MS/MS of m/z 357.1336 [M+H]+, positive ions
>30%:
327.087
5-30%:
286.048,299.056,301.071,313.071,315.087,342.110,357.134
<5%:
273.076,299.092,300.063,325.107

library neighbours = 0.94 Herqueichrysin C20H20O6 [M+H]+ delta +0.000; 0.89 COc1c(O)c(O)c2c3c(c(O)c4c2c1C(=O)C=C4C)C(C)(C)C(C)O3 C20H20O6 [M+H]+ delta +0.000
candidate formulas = C20H20O6 (+0.9 ppm), C13H26ClFN4S2 (-2.3 ppm), C8H20F4N6O3S (+2.7 ppm), C21H16N4O2 (-2.8 ppm); 42 CHNOPSFCl formulas within 5 ppm
formula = C20H20O6
name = (+/-)-Deoxyherqueinone
smiles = COC1=C(O)c2c(O)c3c(c4c(C)cc(O)c(c24)C1=O)OC(C)C3(C)C
instrument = Orbitrap ID-X
collision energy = NCE 45
